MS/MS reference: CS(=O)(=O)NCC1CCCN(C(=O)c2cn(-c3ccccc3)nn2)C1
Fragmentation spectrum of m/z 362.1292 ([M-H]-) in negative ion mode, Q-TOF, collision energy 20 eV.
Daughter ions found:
strong [> 30 %]: 191.0862 [C7H15N2O2S-], 256.1447, 334.1224
medium [5–30 %]: 93.9962 [CH4NO2S-], 170.0286, 239.1182
weak [≤ 5 %]: 189.0707, 192.0847, 362.1296 [C16H20N5O3S-]
Ion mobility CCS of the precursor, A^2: 205.6
